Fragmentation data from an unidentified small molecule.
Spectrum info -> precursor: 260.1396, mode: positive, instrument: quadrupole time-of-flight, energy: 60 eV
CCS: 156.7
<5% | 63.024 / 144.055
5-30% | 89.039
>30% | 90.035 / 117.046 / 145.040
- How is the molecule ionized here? [M+H]+
- Molecular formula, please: C14H17N3O2
- Connectivity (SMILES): CC1COCCCN1C(=O)c1n[nH]c2ccccc12
